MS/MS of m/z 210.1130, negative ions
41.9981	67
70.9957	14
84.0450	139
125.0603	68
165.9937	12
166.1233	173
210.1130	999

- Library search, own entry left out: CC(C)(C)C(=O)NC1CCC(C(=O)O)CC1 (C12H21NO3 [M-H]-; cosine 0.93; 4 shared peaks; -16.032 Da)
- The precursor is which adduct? [M-H]-
- Calc. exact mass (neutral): 211.1208
- Which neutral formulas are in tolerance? C6H18ClN5O (+1.4 ppm), C9H19F2NS (-1.7 ppm), C5H18N5O2P (+2.2 ppm), C11H17NO3 (-2.7 ppm)
- Chemical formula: C11H17NO3
- Major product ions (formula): 166.1233 C10H16NO-; 125.0603 C7H9O2-; 84.0450 C4H6NO-
- Informative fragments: 41.9981 = cyanate
- SMILES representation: O=C(O)C1CCC(NC(=O)C2CC2)CC1
- Assigned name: 4-cyclopropaneamidocyclohexane-1-carboxylic acid
- Which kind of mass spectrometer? Orbitrap ID-X, MSn scans merged into one pseudo-MS2
- Collision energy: stepped or merged NCE 20/30/40/45/60
